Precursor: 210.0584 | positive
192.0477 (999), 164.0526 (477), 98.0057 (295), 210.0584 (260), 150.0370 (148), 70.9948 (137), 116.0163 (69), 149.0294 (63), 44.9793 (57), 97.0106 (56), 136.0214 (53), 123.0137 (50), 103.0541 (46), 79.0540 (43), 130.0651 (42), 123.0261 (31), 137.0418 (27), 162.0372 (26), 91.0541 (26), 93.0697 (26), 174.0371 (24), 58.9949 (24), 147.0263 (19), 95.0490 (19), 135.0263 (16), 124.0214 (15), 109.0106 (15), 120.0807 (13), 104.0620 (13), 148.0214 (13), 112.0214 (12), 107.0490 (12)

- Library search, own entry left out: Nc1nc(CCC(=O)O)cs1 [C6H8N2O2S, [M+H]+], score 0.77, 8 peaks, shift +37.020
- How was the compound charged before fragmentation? [M+H]+
- MolecularFormula: C10H11NO2S
- Main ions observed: 192.0477 C10H10NOS+; 164.0526 C9H10NS+; 98.0057 C4H4NS+
- Functional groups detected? carboxylic acid; thiazole
- Give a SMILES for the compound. O=C(O)C1C2CCC1(c1cscn1)C2
- MS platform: Orbitrap ID-X
- Which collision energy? stepped or merged NCE 20/30/60
